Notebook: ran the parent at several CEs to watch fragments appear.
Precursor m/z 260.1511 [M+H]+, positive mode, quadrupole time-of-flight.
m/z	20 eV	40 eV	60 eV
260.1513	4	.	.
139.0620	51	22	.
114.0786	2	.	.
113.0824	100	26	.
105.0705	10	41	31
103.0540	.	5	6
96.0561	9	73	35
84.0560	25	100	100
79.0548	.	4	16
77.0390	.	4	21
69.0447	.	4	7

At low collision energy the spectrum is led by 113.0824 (C4H9N4+); at high energy, 84.0560 (C3H6N3+) takes over.
Q: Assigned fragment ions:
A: 139.0620 C5H7N4O+; 113.0824 C4H9N4+; 105.0705 C8H9+; 96.0561 C4H6N3+; 84.0560 C3H6N3+; 79.0548 C6H7+; 77.0390 C6H5+
Q: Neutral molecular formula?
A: C13H17N5O
Q: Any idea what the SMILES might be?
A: Cc1cccc(CNC(=O)NCc2nncn2C)c1
